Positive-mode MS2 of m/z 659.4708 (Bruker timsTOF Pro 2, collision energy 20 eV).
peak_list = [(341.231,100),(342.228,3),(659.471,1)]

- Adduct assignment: [2M+Na]+
- Monoisotopic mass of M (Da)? 318.2420
- Top-ranked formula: C18H30N4O
- Annotate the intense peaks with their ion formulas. 341.231 C18H30N4NaO+
